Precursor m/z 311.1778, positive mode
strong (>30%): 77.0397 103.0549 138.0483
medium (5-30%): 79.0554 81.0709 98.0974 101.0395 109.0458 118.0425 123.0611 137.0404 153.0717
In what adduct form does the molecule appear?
[M+H]+
Mass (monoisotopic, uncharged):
310.1693
Formulas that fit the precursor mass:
C13H24F2N2O4 (+0.4 ppm), C16H26N2O2S (-3.1 ppm), C16H23FN2O3 (+4.0 ppm), C11H24ClFN6O (+6.8 ppm); 28 CHNOPSFCl formulas within 10 ppm
What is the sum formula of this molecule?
C16H23FN2O3
Any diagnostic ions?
109.0458 = fluorobenzyl
Structural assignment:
N(C(=O)NC(C)c1c(F)cccc1OC)C1CCCCC1O
Which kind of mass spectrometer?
Bruker timsTOF Pro 2
CE:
60 eV
CCS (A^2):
170.3
